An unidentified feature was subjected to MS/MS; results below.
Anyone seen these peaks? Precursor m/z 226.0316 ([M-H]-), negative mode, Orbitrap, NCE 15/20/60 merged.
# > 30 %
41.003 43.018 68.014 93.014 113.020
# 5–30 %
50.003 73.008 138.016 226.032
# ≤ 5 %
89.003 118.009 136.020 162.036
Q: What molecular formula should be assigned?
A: C10H7F2NO3
Q: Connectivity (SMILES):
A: O=C(O)C1CC(c2cc(F)ccc2F)=NO1
